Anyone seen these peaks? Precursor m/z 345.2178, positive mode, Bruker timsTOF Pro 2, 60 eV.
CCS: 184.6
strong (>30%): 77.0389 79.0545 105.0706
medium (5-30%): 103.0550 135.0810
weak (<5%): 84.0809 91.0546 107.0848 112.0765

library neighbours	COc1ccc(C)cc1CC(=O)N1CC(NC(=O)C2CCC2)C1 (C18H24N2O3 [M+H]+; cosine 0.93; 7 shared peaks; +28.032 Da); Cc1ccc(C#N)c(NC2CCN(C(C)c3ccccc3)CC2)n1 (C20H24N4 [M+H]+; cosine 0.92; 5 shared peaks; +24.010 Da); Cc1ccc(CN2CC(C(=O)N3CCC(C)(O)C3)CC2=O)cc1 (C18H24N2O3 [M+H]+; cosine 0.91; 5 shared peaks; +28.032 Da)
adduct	[M+H]+
neutral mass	344.2100
formula	C20H28N2O3
precursor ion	C20H29N2O3+
fragments	135.0810 C9H11O+; 112.0765 C6H10NO+; 107.0848 C8H11+; 105.0706 C8H9+; 103.0550 C8H7+; 79.0545 C6H7+; 77.0389 C6H5+
diagnostic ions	91.0546 = benzyl/tropylium, 77.0389 = phenyl
smiles	COc1ccc(C)cc1CN(C)C(=O)C1CCN(C(=O)C2CC2)CC1
